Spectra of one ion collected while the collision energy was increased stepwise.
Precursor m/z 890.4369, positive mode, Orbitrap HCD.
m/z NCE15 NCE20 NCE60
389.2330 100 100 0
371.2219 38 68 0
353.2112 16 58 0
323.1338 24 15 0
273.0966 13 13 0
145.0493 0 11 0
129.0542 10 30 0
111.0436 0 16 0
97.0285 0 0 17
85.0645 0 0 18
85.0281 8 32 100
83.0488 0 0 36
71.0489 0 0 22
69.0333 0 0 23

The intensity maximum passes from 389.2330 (C23H33O5+) at low energy to 85.0281 (C4H5O2+) at high energy.
Question: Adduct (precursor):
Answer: [M+NH4]+
Question: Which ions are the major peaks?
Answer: 389.2330 C23H33O5+, 371.2219 C23H31O4+, 353.2112 C23H29O3+, 145.0493 C6H9O4+, 129.0542 C6H9O3+, 111.0436 C6H7O2+, 97.0285 C5H5O2+, 85.0645 C5H9O+
Question: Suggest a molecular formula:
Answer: C42H64O19
Question: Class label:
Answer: Steroids and steroid derivatives / Steroid lactones
Question: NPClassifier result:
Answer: Terpenoids > Steroids > Cardenolides
Question: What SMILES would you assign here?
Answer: COC1C(O)C(OC2CCC3(C=O)C(CCC4C3CCC3(C)C(C5=CC(=O)OC5)CCC43O)C2)OC(C)C1OC1OC(COC2OC(CO)C(O)C(O)C2O)C(O)C(O)C1O
Question: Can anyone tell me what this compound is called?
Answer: Thevetin A
